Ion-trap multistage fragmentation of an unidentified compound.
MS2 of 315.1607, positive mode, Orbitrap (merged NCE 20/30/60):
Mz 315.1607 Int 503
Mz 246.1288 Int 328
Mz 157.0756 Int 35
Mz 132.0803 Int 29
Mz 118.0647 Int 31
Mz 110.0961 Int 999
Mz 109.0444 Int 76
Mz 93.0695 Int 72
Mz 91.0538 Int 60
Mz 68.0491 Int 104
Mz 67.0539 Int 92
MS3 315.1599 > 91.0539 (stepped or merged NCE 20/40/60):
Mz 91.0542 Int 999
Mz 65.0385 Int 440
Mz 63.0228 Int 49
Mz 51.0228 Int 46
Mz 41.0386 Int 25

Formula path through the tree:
C17H20FN4O+ -(C10H13FN4O)-> C7H7+
adduct	[M+H]+
formula	C17H19FN4O
smiles	O=C(Cc1ccc(F)cc1)N1C2CCC1CC(n1cncn1)C2
